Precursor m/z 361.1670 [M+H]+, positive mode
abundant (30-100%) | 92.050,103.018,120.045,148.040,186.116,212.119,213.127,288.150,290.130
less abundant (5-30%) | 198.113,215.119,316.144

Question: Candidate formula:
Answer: C21H20N4O2
Question: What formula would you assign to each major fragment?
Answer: 290.130 C18H16N3O+; 212.119 C13H14N3+; 148.040 C8H6NO2+
Question: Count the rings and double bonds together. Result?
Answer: 14
Question: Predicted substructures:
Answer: amide; benzene ring; imidazole
Question: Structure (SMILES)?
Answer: NC(=O)c1cccc(C(=O)Nc2ccc(-c3cn4c(n3)CCCC4)cc2)c1
Question: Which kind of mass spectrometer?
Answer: Bruker timsTOF Pro 2
Question: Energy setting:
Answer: 60 eV
Question: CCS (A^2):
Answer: 189.9
